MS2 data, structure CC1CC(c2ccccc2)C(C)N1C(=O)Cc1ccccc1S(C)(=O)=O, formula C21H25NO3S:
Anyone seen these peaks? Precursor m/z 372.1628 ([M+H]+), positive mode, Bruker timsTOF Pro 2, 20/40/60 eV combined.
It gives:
Strong [>30%]	169.0325 / 372.1635
Medium [5-30%]	117.0705 / 176.1442 / 197.0276 / 107.0497 / 159.1176
Weak [<5%]	240.0697 / 214.0541 / 91.0547 / 137.0063 / 115.0547 / 77.0396 / 79.0549 / 78.0472 / 109.0114
